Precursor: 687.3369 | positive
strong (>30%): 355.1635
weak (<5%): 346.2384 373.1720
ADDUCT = [2M+Na]+
NEUTRAL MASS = 332.1736
FORMULA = C18H24N2O4
FRAGMENTS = 355.1635 C18H24N2NaO4+
INSTRUMENT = Bruker timsTOF Pro 2
COLLISION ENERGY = 40 eV
CCS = 253.7
